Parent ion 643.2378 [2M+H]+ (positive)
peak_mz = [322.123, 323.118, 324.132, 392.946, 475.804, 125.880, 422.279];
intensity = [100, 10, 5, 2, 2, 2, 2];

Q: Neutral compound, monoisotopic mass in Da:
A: 321.1147
Q: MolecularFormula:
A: C15H19N3O3S
Q: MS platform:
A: Bruker timsTOF Pro 2
Q: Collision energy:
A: 20 eV
Q: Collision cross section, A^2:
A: 240.1
